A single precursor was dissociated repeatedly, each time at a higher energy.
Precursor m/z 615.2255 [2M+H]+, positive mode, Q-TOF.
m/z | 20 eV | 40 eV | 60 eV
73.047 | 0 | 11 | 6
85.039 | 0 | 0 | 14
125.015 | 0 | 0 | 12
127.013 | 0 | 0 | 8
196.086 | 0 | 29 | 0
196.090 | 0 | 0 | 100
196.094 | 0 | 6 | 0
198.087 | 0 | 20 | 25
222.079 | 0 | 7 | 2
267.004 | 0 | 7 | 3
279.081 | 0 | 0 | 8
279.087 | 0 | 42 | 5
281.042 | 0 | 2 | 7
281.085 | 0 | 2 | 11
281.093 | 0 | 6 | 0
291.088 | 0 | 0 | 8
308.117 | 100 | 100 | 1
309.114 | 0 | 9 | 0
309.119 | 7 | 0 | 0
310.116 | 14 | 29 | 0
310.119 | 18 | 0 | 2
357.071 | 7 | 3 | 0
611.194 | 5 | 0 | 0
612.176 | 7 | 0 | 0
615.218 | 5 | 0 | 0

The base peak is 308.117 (C15H19ClN3O2+) when the collision energy is low and 196.090 (C11H15ClN+) when it is high.
- Base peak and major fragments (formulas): 308.117 C15H19ClN3O2+, 196.090 C11H15ClN+, 196.086 C12H10N3+, 125.015 C7H6Cl+, 85.039 C3H5N2O+
- Molecular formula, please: C15H18ClN3O2
- What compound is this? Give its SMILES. O=C1NCC(C(=O)N2CCCC2Cc2ccccc2Cl)N1
